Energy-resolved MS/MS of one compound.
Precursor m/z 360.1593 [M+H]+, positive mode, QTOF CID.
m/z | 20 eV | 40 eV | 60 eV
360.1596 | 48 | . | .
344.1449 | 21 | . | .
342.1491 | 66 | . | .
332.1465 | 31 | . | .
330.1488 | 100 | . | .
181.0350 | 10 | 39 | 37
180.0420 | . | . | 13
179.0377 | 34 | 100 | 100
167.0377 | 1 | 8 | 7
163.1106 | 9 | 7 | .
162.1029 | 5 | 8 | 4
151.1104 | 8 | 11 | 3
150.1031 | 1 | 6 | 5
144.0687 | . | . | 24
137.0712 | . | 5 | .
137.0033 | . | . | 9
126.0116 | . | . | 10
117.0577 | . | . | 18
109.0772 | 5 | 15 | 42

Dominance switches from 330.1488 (C17H21ClN5+) to 179.0377 (C9H8ClN2+) across the collision energy range.
fragments: 342.1491 C18H21ClN5+; 330.1488 C17H21ClN5+; 179.0377 C9H8ClN2+; 144.0687 C9H8N2+; 117.0577 C8H7N+; 109.0772 C6H9N2+
formula: C18H22ClN5O
smiles: Cc1c(C2OCCC2NCc2nc3cc(Cl)ccc3n2C)cnn1C
